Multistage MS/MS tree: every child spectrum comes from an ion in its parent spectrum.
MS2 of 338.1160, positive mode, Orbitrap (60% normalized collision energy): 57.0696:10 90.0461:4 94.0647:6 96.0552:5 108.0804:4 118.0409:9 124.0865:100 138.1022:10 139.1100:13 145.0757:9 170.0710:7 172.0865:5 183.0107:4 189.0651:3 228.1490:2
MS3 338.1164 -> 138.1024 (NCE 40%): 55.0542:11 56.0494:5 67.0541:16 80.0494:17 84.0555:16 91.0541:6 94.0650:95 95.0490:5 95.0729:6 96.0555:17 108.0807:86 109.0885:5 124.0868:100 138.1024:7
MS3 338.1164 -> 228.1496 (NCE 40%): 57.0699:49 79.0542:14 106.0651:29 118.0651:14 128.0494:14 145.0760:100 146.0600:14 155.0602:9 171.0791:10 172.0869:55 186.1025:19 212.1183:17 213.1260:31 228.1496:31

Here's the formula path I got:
C15H20N3O4S+ -(C8H8O4S)-> C7H12N3+
ADDUCT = [M+H]+
FORMULA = C15H19N3O4S
SMILES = Cc1ccc(S(=O)(=O)Nc2cc(C(C)(C)C)[nH]n2)cc1C(=O)O
